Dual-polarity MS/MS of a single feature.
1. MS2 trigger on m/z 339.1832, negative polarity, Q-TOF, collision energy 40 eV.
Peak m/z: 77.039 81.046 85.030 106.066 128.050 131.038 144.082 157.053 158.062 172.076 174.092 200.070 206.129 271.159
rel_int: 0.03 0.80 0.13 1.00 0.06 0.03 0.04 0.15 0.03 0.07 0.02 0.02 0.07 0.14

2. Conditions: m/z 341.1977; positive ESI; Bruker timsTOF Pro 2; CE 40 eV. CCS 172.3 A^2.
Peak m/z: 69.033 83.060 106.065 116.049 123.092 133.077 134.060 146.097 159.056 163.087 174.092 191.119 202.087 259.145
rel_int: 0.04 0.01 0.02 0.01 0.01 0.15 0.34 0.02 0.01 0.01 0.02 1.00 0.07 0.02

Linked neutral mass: 340.1905 from 339.1832 as [M-H]-; 340.1904 from 341.1977 as [M+H]+
Formula	C19H24N4O2
Fragments	from the [M+H]+ precursor, 202.087 C12H12NO2+; 191.119 C11H15N2O+; 134.060 C8H8NO+; 133.077 C8H9N2+; 69.033 C4H5O+
Smiles	Cc1nccn1CCCNC(=O)c1ccccc1N(C)C(=O)C1CC1
